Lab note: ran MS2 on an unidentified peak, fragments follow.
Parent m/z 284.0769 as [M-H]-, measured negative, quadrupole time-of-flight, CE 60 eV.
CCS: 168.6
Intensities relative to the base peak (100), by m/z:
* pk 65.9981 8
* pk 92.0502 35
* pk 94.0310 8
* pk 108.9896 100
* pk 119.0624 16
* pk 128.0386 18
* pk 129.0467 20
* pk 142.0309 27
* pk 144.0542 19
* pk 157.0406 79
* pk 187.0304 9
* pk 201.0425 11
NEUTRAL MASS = 285.0837
PRECURSOR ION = C11H9F3N5O-
FRAGMENTS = 108.9896 C3F3O-, 92.0502 C6H6N-
FORMULA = C11H10F3N5O
RDBE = 8
GROUPS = amide, benzene ring, trifluoromethyl
SMILES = C(c1ccc(NC(=O)CC(F)(F)F)cc1)c1nnn[nH]1
